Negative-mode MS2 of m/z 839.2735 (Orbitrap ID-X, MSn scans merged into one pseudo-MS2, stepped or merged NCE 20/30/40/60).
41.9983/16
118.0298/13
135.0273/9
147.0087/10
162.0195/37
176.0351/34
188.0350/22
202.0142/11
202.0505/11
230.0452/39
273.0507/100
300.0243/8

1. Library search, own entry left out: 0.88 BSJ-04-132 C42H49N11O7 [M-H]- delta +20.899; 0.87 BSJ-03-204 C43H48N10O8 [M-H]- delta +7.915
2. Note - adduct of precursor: [M-H]-
3. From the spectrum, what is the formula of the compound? C42H45ClN8O7S
4. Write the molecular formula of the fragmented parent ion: C42H44ClN8O7S-
5. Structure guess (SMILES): Cc1sc2c(c1C)C(c1ccc(Cl)cc1)=NC(CC(=O)NCCCCCCCCNC(=O)COc1cccc3c1C(=O)N(C1CCC(=O)NC1=O)C3=O)c1nnc(C)n1-2
6. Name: dBET6
